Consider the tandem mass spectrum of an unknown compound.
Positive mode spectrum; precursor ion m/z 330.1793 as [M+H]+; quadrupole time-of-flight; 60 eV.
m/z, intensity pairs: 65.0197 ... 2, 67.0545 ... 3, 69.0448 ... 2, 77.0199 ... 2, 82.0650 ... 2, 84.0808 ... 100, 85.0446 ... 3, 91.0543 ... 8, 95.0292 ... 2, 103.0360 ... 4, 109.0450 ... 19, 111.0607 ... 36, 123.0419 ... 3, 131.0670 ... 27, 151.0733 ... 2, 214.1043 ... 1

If [M+H]+ is correct, the neutral compound is 330.1793 - 1.0073 = 329.1720 Da.
10 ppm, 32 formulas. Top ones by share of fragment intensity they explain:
C11H20FN9O2 -1.1 ppm, 98%
C16H22F3N3O +1.6 ppm, 100%
C19H21F2N3 +5.1 ppm, 98%
C16H25F2N3S -5.2 ppm, 97%
C15H24FN3O4 -9.3 ppm, 98%
C16H22F3N3O or C19H21F2N3? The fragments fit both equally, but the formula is C16H22F3N3O (+1.6 ppm, RDBE 6).
Assign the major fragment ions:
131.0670 C7H9F2+, loss of C9H14FN3O
111.0607 C7H8F+, loss of C9H15F2N3O
109.0450 C7H6F+, loss of C9H17F2N3O
91.0543 C7H7+, loss of C9H16F3N3O
84.0808 C5H10N+, loss of C11H13F3N2O; tetrahydropyridinium (piperidine type)
Explained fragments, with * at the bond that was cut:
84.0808 *C1CCCN(*)C1
Annotation: O=C(C1CCCCC1C(F)(F)F)N1CCCC(n2ccnc2)C1, C16H22F3N3O
